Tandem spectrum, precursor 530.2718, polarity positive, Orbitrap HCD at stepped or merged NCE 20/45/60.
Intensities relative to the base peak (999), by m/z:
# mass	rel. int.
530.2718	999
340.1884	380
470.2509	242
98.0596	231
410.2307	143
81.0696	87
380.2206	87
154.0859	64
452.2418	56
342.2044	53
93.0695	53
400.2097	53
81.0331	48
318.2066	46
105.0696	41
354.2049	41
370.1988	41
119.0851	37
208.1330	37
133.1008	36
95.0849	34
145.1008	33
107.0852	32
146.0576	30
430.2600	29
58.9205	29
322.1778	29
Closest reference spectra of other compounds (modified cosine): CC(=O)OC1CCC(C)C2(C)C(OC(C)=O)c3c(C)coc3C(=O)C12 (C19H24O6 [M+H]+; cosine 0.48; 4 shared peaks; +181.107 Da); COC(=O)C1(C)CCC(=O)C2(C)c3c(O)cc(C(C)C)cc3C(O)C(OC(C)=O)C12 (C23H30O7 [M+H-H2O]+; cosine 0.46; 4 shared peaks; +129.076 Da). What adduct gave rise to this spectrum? [M+Na]+. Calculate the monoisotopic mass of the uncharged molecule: 507.2832. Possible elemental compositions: C27H41NO8 (-1.3 ppm), C22H38N9O3P (-1.9 ppm), C19H41F4N7S2 (+4.9 ppm); 72 CHNOPSFCl formulas within 5 ppm. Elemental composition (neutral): C27H41NO8. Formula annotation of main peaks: 470.2509 C25H37NNaO6+; 452.2418 C25H35NNaO5+; 410.2307 C23H33NNaO4+; 342.2044 C19H29NNaO3+; 340.1884 C19H27NNaO3+; 154.0859 C8H12NO2+; 98.0596 C5H8NO+; 81.0696 C6H9+. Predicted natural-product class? Fatty acids > Fatty amides > N-acyl amines. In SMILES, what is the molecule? O(C(C)=O)C(C)C=CC(=O)NC1CC(C)C(CC=C(C)C=CC2OC(C)(O)CC3(CO3)C2O)OC1C. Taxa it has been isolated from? Burkholderia thailandensis.
